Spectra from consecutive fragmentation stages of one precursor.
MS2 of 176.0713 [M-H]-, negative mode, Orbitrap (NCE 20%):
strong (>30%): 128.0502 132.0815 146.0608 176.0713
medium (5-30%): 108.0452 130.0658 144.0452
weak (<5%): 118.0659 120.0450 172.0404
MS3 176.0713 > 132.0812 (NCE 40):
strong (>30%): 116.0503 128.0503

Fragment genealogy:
C10H10NO2- -(CO2)-> C9H10N-
Formula: C10H11NO2
Smiles: c1cc(C(=O)O)c2c(n1)CCCC2
